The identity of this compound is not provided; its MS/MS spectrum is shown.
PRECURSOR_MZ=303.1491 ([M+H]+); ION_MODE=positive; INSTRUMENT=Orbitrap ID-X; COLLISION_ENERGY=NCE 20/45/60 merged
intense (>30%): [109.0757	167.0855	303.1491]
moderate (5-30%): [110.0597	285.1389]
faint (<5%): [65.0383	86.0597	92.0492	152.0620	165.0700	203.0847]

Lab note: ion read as [M+H]+, so M = 303.1491 - 1.0073 = 302.1418 Da.
Tolerance 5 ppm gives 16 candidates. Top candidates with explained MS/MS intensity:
C20H18N2O -0.3 ppm, 100%
C10H16F2N8O +1.0 ppm, 100%
C12H22N4O3S +1.9 ppm, 98%
C17H19FN2O2 -4.1 ppm, 99%
C13H15FN8 +4.8 ppm, 87%
Tie-break: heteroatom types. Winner C20H18N2O (-0.3 ppm, RDBE 13); runner-up C10H16F2N8O needs more element kinds.
Fragment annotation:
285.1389 C20H17N2+, loss of water (H2O)
167.0855 C13H11+, loss of C7H8N2O
109.0757 C6H9N2+, loss of C14H10O
Explained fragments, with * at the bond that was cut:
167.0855 *Cc1ccc(-c2ccccc2)cc1
109.0757 *Nc1ccc(C)cn1
Formula C20H18N2O - structure Cc1ccc(NC(=O)Cc2ccc(-c3ccccc3)cc2)nc1.
